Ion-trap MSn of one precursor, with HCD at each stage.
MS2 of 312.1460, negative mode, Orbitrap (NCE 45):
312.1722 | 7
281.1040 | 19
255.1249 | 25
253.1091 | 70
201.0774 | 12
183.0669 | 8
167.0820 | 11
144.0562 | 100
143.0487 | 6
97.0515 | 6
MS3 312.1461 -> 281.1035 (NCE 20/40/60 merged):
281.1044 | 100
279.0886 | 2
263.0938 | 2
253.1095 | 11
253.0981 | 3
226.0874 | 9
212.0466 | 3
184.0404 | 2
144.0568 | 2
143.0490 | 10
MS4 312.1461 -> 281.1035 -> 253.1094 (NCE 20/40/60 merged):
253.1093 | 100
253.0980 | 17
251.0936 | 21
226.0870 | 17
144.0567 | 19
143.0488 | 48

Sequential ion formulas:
C16H18N5O2- -(CH5N)-> C15H13N4O2- -(CO)-> C14H13N4O-
adduct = [M-H]-
formula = C16H19N5O2
smiles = C1(C(=O)NC)CCCCN1C(=O)c1cccc(-c2ncn[nH]2)c1
